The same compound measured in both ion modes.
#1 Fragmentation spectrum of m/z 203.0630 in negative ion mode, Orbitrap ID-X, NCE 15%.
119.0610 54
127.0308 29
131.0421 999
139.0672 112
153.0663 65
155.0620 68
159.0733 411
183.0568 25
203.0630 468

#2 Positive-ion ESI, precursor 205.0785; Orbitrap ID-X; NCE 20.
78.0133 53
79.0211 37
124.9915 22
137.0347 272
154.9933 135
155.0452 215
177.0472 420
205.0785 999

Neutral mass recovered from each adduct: 204.0703 from 203.0630 as [M-H]-, 204.0712 from 205.0785 as [M+H]+.
Q: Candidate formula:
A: C8H10F2N2O2
Q: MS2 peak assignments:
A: from the [M-H]- precursor, 159.0733 C7H9F2N2-; 155.0620 C7H8FN2O-; 153.0663 C7H9N2O2-; 139.0672 C7H8FN2-; 131.0421 C5H5F2N2-
Q: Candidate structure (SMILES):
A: CCn1nc(C)c(C(=O)O)c1C(F)F
